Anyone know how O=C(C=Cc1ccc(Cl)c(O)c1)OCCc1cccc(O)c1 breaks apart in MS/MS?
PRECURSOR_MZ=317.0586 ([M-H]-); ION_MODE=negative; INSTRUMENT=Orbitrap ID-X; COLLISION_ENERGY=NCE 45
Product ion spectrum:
strong (>30%): 153.0104 [C8H6ClO-] 197.0001 [C9H6ClO3-]
medium (5-30%): 117.0339 [C8H5O-]
weak (<5%): 44.9976 [CHO2-] 119.0495 [C8H7O-] 317.0580 [C17H14ClO4-]
